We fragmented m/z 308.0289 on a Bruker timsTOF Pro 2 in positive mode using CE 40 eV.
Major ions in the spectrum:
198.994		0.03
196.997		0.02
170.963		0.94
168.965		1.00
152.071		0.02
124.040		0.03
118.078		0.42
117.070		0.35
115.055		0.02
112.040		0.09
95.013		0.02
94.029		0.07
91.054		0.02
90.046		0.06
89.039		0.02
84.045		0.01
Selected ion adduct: [M+H-NH3]+. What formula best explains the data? C14H17BrN2O2. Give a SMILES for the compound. CC(CNC(=O)C1CC1C(N)=O)c1ccc(Br)cc1.
